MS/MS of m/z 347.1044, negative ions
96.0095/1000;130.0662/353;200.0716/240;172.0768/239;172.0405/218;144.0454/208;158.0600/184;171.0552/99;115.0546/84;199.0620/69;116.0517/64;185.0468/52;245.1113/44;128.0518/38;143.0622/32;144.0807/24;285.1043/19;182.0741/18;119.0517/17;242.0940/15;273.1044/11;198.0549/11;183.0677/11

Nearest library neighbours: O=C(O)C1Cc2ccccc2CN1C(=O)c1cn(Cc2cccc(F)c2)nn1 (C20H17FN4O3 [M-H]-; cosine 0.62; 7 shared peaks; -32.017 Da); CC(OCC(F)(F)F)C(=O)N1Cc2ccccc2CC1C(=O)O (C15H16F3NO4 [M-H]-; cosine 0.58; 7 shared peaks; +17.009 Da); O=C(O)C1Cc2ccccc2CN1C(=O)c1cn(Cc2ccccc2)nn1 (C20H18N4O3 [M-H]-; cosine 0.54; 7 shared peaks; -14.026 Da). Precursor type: [M-H]-. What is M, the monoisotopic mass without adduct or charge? 348.1110. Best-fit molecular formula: C20H16N2O4. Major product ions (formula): 172.0768 C11H10NO-, 130.0662 C9H8N-, 96.0095 C4H2NO2-. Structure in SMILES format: O=C(O)C1Cc2ccccc2CN1C(=O)c1cc(-c2ccccc2)no1. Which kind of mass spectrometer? Bruker timsTOF Pro 2. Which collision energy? 40 eV. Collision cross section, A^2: 188.2.
